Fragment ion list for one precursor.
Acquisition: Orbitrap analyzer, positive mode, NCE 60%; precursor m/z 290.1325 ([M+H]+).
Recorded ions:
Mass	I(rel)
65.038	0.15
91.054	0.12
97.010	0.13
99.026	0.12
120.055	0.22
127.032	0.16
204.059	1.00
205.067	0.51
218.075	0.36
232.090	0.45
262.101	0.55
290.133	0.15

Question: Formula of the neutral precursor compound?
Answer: C15H19N3OS
Question: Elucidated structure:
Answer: CCNc1cc(-c2nc(C3CCOCC3)cs2)ccn1
